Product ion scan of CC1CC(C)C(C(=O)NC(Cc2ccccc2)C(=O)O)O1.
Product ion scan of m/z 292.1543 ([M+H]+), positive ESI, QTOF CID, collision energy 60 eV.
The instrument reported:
{"peakList": {"77.039": [21, "C6H5+"], "79.054": [12, "C6H7+"], "81.071": [17, "C6H9+"], "91.053": [12, "C7H7+"], "99.078": 8, "102.046": [7, "C8H6+"], "103.055": [93, "C8H7+"], "120.081": [100, "C8H10N+"]}}
